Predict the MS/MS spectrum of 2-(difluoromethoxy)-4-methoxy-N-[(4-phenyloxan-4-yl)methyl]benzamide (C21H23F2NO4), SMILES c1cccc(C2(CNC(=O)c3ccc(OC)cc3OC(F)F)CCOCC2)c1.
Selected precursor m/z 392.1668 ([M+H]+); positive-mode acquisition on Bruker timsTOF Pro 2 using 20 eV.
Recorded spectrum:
198.057; 0.024
201.037; 1.000
372.161; 0.094
392.167; 0.299
Collision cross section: 188.2
